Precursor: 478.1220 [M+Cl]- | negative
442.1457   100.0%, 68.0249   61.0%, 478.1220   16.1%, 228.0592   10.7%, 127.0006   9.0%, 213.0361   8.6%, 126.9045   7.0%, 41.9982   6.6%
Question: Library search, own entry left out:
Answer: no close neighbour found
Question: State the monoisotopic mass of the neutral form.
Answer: 443.1528
Question: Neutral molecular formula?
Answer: C23H21N7OS
Question: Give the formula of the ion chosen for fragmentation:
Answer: C23H21ClN7OS-
Question: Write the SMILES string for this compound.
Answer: Cc1nn(C)c2nc(-c3cccs3)cc(C(=O)NCc3ccccc3Cn3cncn3)c12
Question: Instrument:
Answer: Orbitrap ID-X
Question: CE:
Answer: NCE 15/20/60 merged
